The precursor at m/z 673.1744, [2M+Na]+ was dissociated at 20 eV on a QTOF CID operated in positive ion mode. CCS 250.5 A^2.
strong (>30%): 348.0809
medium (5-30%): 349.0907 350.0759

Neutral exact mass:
325.0919
Molecular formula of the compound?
C14H19N3O2S2
